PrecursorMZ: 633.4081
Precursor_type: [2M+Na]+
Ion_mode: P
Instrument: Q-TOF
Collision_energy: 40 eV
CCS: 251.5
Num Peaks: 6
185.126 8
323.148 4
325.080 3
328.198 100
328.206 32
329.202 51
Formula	C17H27N3O2
Smiles	CCCOc1cccc(NC2CCN(C(=O)NCC)CC2)c1
